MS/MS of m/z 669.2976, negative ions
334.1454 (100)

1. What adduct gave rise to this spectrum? [2M-H]-
2. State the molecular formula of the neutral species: C21H21NO3
3. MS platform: Bruker timsTOF Pro 2
4. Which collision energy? 20 eV
5. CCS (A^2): 259.9
